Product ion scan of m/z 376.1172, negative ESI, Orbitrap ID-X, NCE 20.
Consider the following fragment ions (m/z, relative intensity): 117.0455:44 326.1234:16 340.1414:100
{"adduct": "[M+Cl]-", "candidate_formulas": "C12H19F4N5O2 (+0.9 ppm), C14H23ClF3N3O (-1.1 ppm), C17H19N5O3 (-2.9 ppm), C7H20ClF4N9 (+3.4 ppm), C11H24ClN5O5 (+3.5 ppm); 22 CHNOPSFCl formulas within 5 ppm", "formula": "C17H19N5O3", "precursor_ion": "C17H19ClN5O3-", "fragments": "340.1414 C17H18N5O3-; 326.1234 C16H16N5O3-; 117.0455 C7H5N2-", "smiles": "C(=O)(Cn1cccn1)NC(C)(Cn1cnc2ccccc21)C(=O)OC"}
